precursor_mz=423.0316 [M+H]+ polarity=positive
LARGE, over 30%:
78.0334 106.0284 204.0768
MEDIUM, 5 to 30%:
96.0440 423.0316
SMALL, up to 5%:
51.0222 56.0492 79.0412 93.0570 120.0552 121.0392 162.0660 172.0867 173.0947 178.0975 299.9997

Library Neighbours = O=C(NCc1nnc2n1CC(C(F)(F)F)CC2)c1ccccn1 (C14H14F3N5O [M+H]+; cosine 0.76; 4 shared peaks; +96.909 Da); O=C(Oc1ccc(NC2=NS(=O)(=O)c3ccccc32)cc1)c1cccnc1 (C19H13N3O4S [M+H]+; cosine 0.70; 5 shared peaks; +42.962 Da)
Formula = C16H15IN4O2
Fragments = 204.0768 C10H10N3O2+, 106.0284 C6H4NO+, 78.0334 C5H4N+
Groups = amide, benzene ring, pyridine
Smiles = CC(CC(=O)Nc1ccc(I)cc1)=NNC(=O)c1cccnc1
Instrument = Orbitrap ID-X
Collision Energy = merged NCE 15/20/60
